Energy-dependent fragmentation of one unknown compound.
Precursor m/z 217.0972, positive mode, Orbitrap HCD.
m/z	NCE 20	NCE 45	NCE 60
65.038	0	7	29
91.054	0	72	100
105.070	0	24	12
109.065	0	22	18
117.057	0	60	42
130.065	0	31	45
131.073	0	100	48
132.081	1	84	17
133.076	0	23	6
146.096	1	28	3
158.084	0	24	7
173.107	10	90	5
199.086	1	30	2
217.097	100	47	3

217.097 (C12H13N2O2+) dominates at low energy and 91.054 (C7H7+) at high energy.
Adduct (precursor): [M+H]+
What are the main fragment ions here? 199.086 C12H11N2O+, 173.107 C11H13N2+, 158.084 C10H10N2+, 91.054 C7H7+
Formula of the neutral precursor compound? C12H12N2O2
Molecular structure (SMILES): Cc1cccc(-n2ncc(C(=O)O)c2C)c1
Which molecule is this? 5-methyl-1-(3-methylphenyl)-1H-pyrazole-4-carboxylic acid
